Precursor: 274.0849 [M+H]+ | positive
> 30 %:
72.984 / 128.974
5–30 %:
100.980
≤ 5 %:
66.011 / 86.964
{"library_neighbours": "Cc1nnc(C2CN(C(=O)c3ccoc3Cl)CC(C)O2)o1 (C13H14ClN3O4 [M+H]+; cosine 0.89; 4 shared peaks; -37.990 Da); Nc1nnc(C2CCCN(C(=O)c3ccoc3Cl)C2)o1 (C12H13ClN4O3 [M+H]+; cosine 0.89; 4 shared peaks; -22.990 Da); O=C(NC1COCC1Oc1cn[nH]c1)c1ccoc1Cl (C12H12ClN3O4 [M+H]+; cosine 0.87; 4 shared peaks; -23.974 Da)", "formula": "C12H16ClNO4", "precursor_ion": "C12H17ClNO4+", "name": "2-[1-(5-chlorofuran-2-yl)-N-(2,2-dimethylpropyl)formamido]acetic acid", "smiles": "CC(C)(C)CN(CC(=O)O)C(=O)c1ccc(Cl)o1", "instrument": "Bruker timsTOF Pro 2", "collision_energy": "60 eV"}
